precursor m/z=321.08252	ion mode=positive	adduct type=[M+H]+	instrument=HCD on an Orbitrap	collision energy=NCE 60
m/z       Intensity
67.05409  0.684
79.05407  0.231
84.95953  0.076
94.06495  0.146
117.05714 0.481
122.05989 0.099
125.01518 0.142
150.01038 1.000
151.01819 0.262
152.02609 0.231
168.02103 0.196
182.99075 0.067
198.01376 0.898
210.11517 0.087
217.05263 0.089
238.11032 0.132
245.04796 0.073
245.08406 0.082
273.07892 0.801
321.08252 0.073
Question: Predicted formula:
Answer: C16H17ClN2OS
Question: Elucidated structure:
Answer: CSc1nc2c(c(=O)n1-c1cccc(Cl)c1C)CCCC2
Question: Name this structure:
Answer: 3-(3-chloro-2-methylphenyl)-2-(methylsulfanyl)-3,4,5,6,7,8-hexahydroquinazolin-4-one
